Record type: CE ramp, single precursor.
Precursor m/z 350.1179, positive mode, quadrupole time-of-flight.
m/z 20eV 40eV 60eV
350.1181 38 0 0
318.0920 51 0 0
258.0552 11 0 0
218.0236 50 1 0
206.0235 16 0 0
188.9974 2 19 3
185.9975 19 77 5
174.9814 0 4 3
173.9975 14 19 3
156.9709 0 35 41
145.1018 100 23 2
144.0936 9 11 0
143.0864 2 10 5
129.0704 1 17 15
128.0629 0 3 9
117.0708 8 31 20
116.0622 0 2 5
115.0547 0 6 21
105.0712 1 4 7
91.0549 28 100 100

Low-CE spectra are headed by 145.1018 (C11H13+); high-CE spectra are headed by 91.0549 (C7H7+).
adduct	[M+H]+
formula	C16H19N3O4S
smiles	COC(=O)c1cc(S(=O)(=O)N2CCCC(c3ccccc3)C2)[nH]n1
name	methyl 5-[(3-phenylpiperidin-1-yl)sulfonyl]-1H-pyrazole-3-carboxylate
